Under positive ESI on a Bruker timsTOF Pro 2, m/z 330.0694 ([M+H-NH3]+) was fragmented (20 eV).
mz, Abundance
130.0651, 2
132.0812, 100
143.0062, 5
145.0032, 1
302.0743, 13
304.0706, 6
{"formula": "C18H16ClFN2O2", "fragments": "302.0743 C17H14ClFNO+; 143.0062 C7H5ClF+; 132.0812 C9H10N+", "smiles": "NC(=O)C1Cc2ccccc2CN1C(=O)Cc1c(F)cccc1Cl", "name": "2-[2-(2-chloro-6-fluorophenyl)acetyl]-1,2,3,4-tetrahydroisoquinoline-3-carboxamide"}
